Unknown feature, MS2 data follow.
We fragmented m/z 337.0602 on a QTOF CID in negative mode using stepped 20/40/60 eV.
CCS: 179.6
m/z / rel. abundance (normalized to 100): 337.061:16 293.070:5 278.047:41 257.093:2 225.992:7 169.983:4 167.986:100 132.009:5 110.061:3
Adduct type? [M-H]-
Which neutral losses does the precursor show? CO2 (carbon dioxide) to 293.070
Identify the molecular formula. C15H15ClN2O5
Tentative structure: N#CC1(C(=O)Nc2ccc(OCC(=O)O)c(Cl)c2)CCOCC1
Proposed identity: 2-[2-chloro-4-(4-cyanooxane-4-amido)phenoxy]acetic acid
